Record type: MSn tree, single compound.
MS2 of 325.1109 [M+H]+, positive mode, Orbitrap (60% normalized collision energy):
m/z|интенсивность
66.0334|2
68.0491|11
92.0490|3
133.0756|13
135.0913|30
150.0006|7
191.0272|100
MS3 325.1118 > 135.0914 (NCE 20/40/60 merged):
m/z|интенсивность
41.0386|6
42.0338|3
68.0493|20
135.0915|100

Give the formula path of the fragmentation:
C17H17N4OS+ -(C9H6N2OS)-> C8H11N2+
Determine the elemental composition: C17H16N4OS
SMILES: Cc1cc(C(=O)Nc2ccc3sc(C)nc3c2)nc(C2CC2)n1
